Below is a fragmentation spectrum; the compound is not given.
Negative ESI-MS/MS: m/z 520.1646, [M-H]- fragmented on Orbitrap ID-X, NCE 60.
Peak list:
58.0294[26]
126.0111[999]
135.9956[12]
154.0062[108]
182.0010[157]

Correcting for [M-H]-, the parent compound comes out at 520.1646 + 1.0073 = 521.1719 Da.
Mass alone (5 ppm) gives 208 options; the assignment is C28H28ClN3O5, error +0.2 ppm, RDBE 16.
Fragment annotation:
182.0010 C8H5ClNO2-, loss of C20H22N2O3
154.0062 C7H5ClNO-, loss of C21H22N2O4
126.0111 C6H5ClN-, loss of C22H22N2O5
Spectrum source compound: O=C(COCC(=O)N1CCN(C(c2ccccc2)c2ccccc2)CC1)Nc1ccc(Cl)cc1C(=O)O, C28H28ClN3O5.
